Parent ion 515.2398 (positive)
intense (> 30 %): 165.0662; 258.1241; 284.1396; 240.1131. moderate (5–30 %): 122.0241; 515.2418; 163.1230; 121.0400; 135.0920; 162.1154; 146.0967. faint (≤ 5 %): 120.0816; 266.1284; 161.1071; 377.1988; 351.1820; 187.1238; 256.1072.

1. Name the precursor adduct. [2M+H]+
2. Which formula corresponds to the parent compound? C14H15N3O2
3. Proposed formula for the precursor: C28H31N6O4+
4. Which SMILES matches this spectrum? CC1c2cccn2CCN1C(=O)c1cccnc1O
5. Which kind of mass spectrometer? Bruker timsTOF Pro 2
6. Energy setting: 20/40/60 eV combined
7. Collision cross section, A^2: 222.4
